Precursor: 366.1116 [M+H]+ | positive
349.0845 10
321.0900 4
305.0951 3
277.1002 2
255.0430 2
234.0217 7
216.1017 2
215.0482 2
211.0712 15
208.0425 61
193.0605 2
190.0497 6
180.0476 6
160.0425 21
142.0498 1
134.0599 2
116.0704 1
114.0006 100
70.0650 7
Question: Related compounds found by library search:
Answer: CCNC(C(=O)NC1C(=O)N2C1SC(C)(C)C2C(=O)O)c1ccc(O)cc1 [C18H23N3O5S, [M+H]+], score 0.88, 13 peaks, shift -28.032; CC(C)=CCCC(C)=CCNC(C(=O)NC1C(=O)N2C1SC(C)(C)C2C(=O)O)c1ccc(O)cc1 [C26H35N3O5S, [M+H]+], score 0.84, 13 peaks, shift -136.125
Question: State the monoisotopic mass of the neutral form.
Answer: 365.1045
Question: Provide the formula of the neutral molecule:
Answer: C16H19N3O5S
Question: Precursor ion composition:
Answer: C16H20N3O5S+
Question: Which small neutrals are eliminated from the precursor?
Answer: H3N (ammonia) to 349.0845
Question: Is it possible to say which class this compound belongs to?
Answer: Beta lactams
Question: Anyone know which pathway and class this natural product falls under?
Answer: Amino acids and Peptides; β-lactams; Penicillins
Question: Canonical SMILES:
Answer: CC1(C)SC2C(NC(=O)C(N)c3ccc(O)cc3)C(=O)N2C1C(=O)O
Question: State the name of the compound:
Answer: amoxicillin
Question: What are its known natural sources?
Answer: Podophyllum peltatum, Arundo donax
Question: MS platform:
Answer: Orbitrap ID-X
Question: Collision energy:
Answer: NCE 20
